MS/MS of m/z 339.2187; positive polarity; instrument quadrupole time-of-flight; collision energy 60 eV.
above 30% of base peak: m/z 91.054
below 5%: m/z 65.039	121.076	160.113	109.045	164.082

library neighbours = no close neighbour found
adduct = [M+H]+
candidate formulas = C20H26N4O (+2.3 ppm), C20H34S2 (+3.6 ppm), C14H28F2N4O3 (-4.5 ppm); 24 CHNOPSFCl formulas within 10 ppm
formula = C20H26N4O
fragments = 91.054 C7H7+, 65.039 C5H5+
diagnostic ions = 91.054 = benzyl/tropylium
rdbe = 10
smiles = c1nc(C(C)(C)C)ncc1NC(=O)C1CCCN1Cc1ccccc1
